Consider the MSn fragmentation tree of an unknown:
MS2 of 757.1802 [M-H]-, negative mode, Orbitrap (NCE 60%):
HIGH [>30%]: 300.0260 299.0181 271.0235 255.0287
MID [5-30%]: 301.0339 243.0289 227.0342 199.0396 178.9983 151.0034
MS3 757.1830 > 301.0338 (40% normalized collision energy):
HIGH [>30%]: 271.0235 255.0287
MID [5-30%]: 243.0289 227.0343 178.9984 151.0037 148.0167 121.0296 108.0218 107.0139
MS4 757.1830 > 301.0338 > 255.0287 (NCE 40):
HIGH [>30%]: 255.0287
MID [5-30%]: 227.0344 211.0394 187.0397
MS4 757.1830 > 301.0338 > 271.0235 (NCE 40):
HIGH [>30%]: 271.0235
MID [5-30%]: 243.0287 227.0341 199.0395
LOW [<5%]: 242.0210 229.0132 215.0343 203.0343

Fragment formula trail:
C32H37O21- -(C17H28O14)-> C15H9O7- -(CH2O2)-> C14H7O5-
C32H37O21- -(C17H28O14)-> C15H9O7- -(CH2O)-> C14H7O6-
formula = C32H38O21
smiles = O=c1c(OC2OC(CO)C(O)C(OC3OC(CO)C(O)C(O)C3OC3OCC(O)C(O)C3O)C2O)c(-c2ccc(O)c(O)c2)oc2cc(O)cc(O)c12
